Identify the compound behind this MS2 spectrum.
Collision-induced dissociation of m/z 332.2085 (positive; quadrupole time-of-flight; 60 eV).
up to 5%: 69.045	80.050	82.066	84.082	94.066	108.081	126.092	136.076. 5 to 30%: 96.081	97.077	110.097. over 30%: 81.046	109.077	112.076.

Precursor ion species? [M+H]+. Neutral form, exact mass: 331.2008. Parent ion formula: C17H26N5O2+. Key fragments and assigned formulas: 112.076 C6H10NO+, 109.077 C6H9N2+, 97.077 C5H9N2+, 96.081 C6H10N+, 81.046 C4H5N2+. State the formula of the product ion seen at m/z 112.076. C6H10NO+. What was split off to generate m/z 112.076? C11H16N4O. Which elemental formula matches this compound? C17H25N5O2. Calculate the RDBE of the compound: 8. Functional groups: alcohol, tertiary amine, piperidine, imidazole. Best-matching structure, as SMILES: n1c(C2CC2)noc1CC1(O)CCCN(Cc2cncn2CC)C1.
